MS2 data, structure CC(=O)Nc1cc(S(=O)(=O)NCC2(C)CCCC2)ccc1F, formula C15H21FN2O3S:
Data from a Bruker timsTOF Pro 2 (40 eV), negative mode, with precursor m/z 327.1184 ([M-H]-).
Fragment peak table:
307.1122	100	C15H19N2O3S-
131.0377	87	C8H5NO-
196.0072	39	C8H6NO3S-
132.0461	33	C8H6NO-
285.1096	14	C13H18FN2O2S-
147.0323	3
CCS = 185.2
